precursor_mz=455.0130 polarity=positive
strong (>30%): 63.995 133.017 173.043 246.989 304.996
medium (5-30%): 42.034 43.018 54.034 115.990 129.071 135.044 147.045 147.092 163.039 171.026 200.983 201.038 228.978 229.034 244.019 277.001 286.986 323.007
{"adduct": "[M+H]+", "formula": "C18H15ClN2O6S2", "fragments": "246.989 C12H7O2S2+; 228.978 C12H5OS2+; 201.038 C12H9OS+; 163.039 C9H7O3+; 147.045 C9H7O2+; 133.017 C4H6ClN2O+; 54.034 C3H4N+; 43.018 C2H3O+", "diagnostic_ions": "135.044 = methylenedioxybenzyl or methoxybenzoyl", "class": "Organoheterocyclic compounds > Benzodioxoles", "groups": "ketone; sulfonamide; benzene ring; thiophene; aryl chloride", "smiles": "c1(S(=O)(=O)Nc2onc(C)c2Cl)ccsc1C(=O)Cc1cc2c(cc1C)OCO2", "name": "Sitaxsentan", "instrument": "Orbitrap ID-X, MSn scans merged into one pseudo-MS2", "collision_energy": "stepped or merged NCE 15/20/40/60"}
